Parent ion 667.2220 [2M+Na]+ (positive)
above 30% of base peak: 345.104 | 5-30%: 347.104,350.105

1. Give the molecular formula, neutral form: C16H19FN2O2S
2. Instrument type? Bruker timsTOF Pro 2
3. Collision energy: 20 eV
4. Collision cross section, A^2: 241.9
